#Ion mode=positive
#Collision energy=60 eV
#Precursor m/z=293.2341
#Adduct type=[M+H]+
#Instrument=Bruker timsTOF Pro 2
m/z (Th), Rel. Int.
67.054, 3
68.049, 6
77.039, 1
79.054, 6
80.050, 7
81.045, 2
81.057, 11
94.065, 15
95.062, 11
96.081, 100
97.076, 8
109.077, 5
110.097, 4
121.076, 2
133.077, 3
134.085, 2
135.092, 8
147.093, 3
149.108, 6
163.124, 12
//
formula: C16H28N4O
smiles: CC(C)NC(=O)CCN1CCC(Cc2nccn2C)CC1
